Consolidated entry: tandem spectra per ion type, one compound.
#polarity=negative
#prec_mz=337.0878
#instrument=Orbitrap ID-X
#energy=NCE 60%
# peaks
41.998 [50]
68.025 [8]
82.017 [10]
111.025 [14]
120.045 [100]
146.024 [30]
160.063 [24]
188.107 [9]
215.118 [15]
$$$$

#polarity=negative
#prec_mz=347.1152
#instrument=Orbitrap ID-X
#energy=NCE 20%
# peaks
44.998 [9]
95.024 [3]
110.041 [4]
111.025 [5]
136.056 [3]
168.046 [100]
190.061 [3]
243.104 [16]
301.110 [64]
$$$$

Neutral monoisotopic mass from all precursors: 302.1184 from 337.0878 as [M+Cl]-; 302.1170 from 347.1152 as [M+HCOO]-.
What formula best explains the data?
C15H15FN4O2
Note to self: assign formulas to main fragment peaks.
from the [M+Cl]- precursor, 41.998 CNO-
Which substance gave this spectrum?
2-(4-fluorophenoxy)-N-[1-(pyrazin-2-yl)azetidin-3-yl]acetamide
Predicted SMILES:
O=C(COc1ccc(F)cc1)NC1CN(c2cnccn2)C1
